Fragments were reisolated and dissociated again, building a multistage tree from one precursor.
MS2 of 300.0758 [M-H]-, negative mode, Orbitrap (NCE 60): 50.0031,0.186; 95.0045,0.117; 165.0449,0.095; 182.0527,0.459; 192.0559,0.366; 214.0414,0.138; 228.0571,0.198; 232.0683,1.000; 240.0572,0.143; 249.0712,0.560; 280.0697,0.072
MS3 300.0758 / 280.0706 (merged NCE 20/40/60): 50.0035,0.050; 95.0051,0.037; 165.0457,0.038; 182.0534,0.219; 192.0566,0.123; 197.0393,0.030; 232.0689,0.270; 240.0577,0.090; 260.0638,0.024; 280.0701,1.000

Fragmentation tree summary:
C13H10F4N3O-, minus FH gives C13H9F3N3O-
{"formula": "C13H11F4N3O", "name": "N-[4-(difluoromethoxy)phenyl]-6-(difluoromethyl)-2-methylpyrimidin-4-amine", "smiles": "Cc1nc(Nc2ccc(OC(F)F)cc2)cc(C(F)F)n1"}
